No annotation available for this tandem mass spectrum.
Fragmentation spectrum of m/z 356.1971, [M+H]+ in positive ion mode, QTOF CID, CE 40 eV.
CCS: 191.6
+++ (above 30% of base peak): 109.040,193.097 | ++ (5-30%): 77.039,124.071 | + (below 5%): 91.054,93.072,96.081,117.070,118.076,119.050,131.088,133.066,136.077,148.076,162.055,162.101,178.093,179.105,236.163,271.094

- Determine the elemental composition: C20H25N3O3
- Structure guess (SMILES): Cc1c(C(=O)N2CCC(Oc3ccccc3)C2)cnn1C1CCOCC1
